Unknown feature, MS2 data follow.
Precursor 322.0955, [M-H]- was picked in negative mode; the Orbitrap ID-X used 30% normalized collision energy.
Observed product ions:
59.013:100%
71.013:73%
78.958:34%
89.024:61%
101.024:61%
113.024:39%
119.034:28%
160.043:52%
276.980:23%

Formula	C12H21NO7S
Smiles	C(COC1OC(CO)C(O)C(O)C1O)NC(=O)C=CSC
Name	Entadamide-a-beta-d-glucopyranoside
